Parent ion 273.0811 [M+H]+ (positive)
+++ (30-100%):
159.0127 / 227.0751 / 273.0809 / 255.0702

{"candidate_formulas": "C10H19ClFO3P (-2.3 ppm), C10H10F6N2 (-3.7 ppm), C12H14ClFN2O2 (+3.8 ppm), C8H12F4N4S (+7.1 ppm), C15H10F2N2O (-8.4 ppm); 32 CHNOPSFCl formulas within 10 ppm", "formula": "C12H14ClFN2O2", "precursor_ion": "C12H15ClFN2O2+", "neutral_losses": "H2O (water) to 255.0702, CH2O2 (formic acid (or H2O + CO)) to 227.0751", "smiles": "CC1(C(=O)O)CCN(c2ncc(Cl)cc2F)CC1", "name": "1-(5-chloro-3-fluoropyridin-2-yl)-4-methylpiperidine-4-carboxylic acid", "instrument": "Bruker timsTOF Pro 2", "collision_energy": "20 eV", "ccs": "157.1"}
